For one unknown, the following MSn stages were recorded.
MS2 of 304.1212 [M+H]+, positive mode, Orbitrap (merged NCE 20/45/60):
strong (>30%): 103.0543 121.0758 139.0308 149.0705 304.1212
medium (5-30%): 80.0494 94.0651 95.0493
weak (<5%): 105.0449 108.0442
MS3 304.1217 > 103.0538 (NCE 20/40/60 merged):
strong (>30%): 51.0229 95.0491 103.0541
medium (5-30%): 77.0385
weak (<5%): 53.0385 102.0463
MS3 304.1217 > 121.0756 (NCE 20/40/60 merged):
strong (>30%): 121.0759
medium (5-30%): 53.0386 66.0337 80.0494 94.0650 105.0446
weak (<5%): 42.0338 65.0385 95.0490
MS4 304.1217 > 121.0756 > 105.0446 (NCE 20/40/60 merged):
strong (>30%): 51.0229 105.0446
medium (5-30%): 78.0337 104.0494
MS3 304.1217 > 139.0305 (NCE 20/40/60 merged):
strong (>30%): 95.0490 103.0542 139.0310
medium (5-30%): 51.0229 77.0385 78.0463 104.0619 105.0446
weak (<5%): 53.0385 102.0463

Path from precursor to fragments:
C16H19ClN3O+ -(C8H12ClN3O)-> C8H7+
C16H19ClN3O+ -(C9H10ClNO)-> C7H9N2+ -(CH4)-> C6H5N2+
C16H19ClN3O+ -(C8H11N3O)-> C8H8Cl+
Question: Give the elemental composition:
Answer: C16H18ClN3O
Question: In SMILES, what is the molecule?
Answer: Cn1cc(C2CC2C(=O)NCCc2ccc(Cl)cc2)cn1
